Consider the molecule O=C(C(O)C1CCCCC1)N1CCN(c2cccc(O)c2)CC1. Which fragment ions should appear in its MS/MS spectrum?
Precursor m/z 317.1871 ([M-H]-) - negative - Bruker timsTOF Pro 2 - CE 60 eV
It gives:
+++ [> 30 %]: 120.0459 [C7H6NO-],177.1033 [C10H13N2O-],107.0379 [C6H5NO-]
++ [5–30 %]: 122.0616 [C7H8NO-],132.0461 [C8H6NO-],92.0278 [C6H4O-],134.0604 [C8H8NO-],108.0457 [C6H6NO-],118.0307 [C7H4NO-],93.0349 [C6H5O-],106.0419 [C7H6O-]
+ [≤ 5 %]: 175.0872 [C10H11N2O-]
CCS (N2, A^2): 189.2
